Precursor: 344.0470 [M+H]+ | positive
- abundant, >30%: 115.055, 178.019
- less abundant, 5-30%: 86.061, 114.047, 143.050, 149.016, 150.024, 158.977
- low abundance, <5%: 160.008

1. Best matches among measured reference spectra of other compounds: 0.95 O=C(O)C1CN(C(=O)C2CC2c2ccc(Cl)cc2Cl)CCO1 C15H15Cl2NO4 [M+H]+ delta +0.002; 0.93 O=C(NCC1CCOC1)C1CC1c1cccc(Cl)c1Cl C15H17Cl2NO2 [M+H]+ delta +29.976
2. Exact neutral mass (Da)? 343.0378
3. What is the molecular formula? C15H15Cl2NO4
4. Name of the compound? 4-[2-(3,4-dichlorophenyl)cyclopropanecarbonyl]morpholine-3-carboxylic acid
5. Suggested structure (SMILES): O=C(O)C1COCCN1C(=O)C1CC1c1ccc(Cl)c(Cl)c1
6. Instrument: Bruker timsTOF Pro 2
7. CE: 60 eV
8. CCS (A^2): 179.4
